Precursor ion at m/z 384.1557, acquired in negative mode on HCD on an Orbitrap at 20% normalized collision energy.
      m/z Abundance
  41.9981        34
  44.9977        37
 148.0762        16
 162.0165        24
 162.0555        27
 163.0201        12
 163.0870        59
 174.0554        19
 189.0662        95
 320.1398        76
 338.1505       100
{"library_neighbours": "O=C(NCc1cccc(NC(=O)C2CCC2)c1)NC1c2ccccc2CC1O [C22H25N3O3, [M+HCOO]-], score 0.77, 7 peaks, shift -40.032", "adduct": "[M+HCOO]-", "neutral_mass": "339.1583", "formula": "C19H21N3O3", "neutral_losses": "CH2O2 (formic acid from the adduct) to 338.1505", "smiles": "O=C(NCCNC(=O)c1ccccc1)NC1c2ccccc2CC1O"}
